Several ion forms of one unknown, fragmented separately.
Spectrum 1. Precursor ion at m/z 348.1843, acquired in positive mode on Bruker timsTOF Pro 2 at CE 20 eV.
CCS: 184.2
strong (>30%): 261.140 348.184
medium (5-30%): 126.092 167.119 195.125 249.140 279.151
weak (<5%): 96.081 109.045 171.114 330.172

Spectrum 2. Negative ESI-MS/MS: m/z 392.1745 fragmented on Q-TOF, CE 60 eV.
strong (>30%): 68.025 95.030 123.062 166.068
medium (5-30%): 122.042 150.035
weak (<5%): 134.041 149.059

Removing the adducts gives 347.1770 from 348.1843 as [M+H]+, 347.1763 from 392.1745 as [M+HCOO]-.
1. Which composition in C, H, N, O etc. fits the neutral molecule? C17H22FN5O2
2. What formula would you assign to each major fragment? from the [M+HCOO]- precursor, 166.068 C9H9FNO-, 134.041 C8H5FN-, 122.042 C7H5FN-, 95.030 C6H4F-, 68.025 C2H2N3-
3. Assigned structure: O=C(CN1CCCC(O)(Cn2ccnn2)C1)NCc1ccc(F)cc1
